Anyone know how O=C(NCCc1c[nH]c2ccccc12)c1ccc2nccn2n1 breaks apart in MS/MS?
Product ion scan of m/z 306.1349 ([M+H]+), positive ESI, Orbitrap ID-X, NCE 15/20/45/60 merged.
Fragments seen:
Dominant, above 30% of base peak: 144.0804; 306.1350
Intermediate, 5-30%: 117.0694; 120.0552; 143.0726
Minor, below 5%: 115.0538; 145.0644; 155.0599
